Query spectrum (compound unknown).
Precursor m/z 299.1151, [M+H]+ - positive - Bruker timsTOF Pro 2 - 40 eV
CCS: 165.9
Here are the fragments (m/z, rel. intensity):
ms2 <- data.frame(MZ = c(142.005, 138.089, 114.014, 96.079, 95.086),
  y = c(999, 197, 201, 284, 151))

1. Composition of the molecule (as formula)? C14H19ClN2O3
2. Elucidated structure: Cn1cc(Cl)cc1C(=O)N1CCCC(CCC(=O)O)C1
3. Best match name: 3-[1-(4-chloro-1-methyl-1H-pyrrole-2-carbonyl)piperidin-3-yl]propanoic acid
